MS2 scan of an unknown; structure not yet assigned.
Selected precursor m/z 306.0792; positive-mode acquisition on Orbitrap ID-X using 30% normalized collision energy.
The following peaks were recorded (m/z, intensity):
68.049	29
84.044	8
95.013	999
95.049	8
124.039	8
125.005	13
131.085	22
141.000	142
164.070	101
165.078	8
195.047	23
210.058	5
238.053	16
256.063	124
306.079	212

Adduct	[M+H]+
Formula	C15H15NO4S
Smiles	O=C(c1ccco1)N1CCC(S(=O)(=O)c2ccccc2)C1
